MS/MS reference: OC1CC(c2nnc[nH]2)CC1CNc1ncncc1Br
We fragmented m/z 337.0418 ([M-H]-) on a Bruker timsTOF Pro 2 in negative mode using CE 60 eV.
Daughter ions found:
strong (>30%): 92.026 [C4H2N3-]
medium (5-30%): 78.919 [Br-] 171.951 [C4H3BrN3-]
weak (<5%): 65.014 [C3HN2-] 94.041 [C4H4N3-] 122.034 [C5H4N3O-] 134.073 [C7H8N3-]
Collision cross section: 166.8
